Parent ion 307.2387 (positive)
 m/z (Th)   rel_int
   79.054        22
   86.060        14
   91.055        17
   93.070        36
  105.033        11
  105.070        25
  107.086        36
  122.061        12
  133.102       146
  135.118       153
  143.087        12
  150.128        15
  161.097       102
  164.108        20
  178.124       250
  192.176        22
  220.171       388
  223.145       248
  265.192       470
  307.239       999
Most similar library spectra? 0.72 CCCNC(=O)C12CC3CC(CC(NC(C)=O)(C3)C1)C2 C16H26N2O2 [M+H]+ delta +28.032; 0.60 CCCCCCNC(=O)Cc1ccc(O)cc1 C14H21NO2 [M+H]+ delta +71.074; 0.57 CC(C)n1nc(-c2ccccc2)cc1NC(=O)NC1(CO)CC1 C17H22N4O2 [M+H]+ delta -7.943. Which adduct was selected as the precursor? [M+H]+. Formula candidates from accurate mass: C18H30N2O2 (+2.3 ppm), C17H35ClO2 (-3.7 ppm), C13H28F2N6 (-9.6 ppm); 9 CHNOPSFCl formulas within 10 ppm. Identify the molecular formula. C18H30N2O2. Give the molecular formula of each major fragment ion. 265.192 C15H25N2O2+; 220.171 C14H22NO+; 178.124 C11H16NO+. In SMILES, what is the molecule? CCCNC(=O)C12CC3CC(C1)CC(C(=O)NCCC)(C3)C2. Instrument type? Bruker timsTOF Pro 2. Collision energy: 40 eV. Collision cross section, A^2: 181.3.
